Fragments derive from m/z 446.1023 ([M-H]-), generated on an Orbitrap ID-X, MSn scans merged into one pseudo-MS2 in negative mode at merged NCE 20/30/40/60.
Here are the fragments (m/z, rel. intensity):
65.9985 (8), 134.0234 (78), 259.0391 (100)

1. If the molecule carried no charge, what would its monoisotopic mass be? 447.1098
2. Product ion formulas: 259.0391 C12H8ClN4O-
3. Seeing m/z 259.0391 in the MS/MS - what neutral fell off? C11H9NO2
4. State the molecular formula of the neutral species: C23H18ClN5O3
5. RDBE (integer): 17
6. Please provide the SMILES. c1(Cl)cccc(Cn2cnc3c(cnn3CCNC(=O)c3cc4ccccc4o3)c2=O)c1
